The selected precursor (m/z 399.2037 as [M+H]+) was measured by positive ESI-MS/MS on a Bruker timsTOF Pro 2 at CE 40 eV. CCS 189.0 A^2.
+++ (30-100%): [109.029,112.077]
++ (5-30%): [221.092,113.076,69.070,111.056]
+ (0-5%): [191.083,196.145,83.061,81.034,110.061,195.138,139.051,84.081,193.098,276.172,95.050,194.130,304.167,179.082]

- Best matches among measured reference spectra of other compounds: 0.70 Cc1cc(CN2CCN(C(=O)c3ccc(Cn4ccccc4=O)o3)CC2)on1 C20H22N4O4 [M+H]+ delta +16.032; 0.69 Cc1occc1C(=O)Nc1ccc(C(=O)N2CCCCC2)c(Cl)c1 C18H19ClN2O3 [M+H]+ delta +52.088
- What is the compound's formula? C21H26N4O4
- Annotate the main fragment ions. 221.092 C11H13N2O3+; 112.077 C6H10NO+; 109.029 C6H5O2+
- Identify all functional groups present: amide, urea, pyridine, piperidine, piperazine, furan
- 2D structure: O=C(c1ccc(Cn2ccccc2=O)o1)N1CCN(C(=O)N2CCCCC2)CC1
- What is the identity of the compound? 1-({5-[4-(piperidine-1-carbonyl)piperazine-1-carbonyl]furan-2-yl}methyl)-1,2-dihydropyridin-2-one
